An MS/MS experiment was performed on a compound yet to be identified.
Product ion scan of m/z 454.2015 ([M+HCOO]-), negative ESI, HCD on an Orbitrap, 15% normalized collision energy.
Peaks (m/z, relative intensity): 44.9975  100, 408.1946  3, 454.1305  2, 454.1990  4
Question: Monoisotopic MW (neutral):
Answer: 409.2035
Question: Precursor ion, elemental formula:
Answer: C21H32N3O6S-
Question: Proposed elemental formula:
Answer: C20H31N3O4S
Question: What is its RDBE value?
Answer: 7
Question: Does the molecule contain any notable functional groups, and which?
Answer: methoxy, tertiary amine, urea, thioether, benzene ring, morpholine
Question: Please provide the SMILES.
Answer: COc1ccc(CNC(=O)NCC2(N3CCOCC3)CCSCC2)cc1OC
